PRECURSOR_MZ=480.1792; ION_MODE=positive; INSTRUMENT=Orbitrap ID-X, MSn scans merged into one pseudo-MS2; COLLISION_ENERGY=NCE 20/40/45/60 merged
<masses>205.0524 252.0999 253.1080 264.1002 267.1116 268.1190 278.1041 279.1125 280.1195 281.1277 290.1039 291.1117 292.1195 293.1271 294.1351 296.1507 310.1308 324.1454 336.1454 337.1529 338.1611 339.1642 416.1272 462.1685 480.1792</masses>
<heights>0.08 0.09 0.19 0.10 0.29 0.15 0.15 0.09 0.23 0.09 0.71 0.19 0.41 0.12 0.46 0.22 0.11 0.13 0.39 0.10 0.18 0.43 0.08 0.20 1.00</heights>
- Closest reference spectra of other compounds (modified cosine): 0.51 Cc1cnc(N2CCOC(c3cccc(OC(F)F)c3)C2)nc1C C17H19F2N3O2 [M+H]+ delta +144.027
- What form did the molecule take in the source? [M+H]+
- Formula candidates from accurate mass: C20H27Cl2N9O (+0.8 ppm), C25H26ClN5O3 (-1.0 ppm), C18H30F5N3O2S2 (+4.1 ppm); 134 CHNOPSFCl formulas within 5 ppm
- Give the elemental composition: C25H26ClN5O3
- Give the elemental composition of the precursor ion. C25H27ClN5O3+
- What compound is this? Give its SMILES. C1CN(c2cc(C)c3nc(-c4c(NCC(O)c5cccc(Cl)c5)cc[nH]c4=O)[nH]c3c2)CCO1
